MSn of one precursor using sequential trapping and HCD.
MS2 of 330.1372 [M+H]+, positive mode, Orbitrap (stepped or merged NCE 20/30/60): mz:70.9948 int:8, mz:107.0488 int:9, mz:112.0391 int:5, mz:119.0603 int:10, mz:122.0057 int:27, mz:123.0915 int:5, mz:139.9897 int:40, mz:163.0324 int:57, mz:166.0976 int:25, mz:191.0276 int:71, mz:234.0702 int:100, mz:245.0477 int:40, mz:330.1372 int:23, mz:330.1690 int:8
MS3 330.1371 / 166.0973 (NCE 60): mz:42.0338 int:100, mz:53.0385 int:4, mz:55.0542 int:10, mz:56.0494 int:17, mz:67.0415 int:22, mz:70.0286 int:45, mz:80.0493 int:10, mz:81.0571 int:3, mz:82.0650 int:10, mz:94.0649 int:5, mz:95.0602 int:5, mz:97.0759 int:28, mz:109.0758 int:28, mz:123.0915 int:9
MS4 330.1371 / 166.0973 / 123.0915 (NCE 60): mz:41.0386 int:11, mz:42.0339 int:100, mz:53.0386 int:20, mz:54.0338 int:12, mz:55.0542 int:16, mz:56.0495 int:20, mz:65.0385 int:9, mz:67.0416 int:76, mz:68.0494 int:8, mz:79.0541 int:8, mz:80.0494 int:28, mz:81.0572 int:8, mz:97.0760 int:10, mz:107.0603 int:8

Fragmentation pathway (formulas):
C16H20N5OS+, minus C8H8N2S gives C8H12N3O+, minus CHNO gives C7H11N2+
Q: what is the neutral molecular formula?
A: C16H19N5OS
Q: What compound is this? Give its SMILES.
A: Cc1cc(C)n(CCNC(=O)c2nc(-n3cccc3)sc2C)n1
